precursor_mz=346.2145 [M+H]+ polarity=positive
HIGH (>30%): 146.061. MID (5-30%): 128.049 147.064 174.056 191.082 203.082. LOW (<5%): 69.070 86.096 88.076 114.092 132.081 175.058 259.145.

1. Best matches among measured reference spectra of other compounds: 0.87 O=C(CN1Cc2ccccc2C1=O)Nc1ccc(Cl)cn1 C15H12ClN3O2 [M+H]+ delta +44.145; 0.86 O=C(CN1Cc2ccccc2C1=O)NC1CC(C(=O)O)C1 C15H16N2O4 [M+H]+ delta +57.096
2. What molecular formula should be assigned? C19H27N3O3
3. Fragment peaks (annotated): 203.082 C11H11N2O2+, 191.082 C10H11N2O2+, 174.056 C10H8NO2+, 146.061 C9H8NO+, 128.049 C9H6N+
4. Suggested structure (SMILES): CC(C)C(CNC(=O)C1CC(=O)Nc2ccccc21)N1CCOCC1
5. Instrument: Bruker timsTOF Pro 2
6. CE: 40 eV
7. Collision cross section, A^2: 177.1
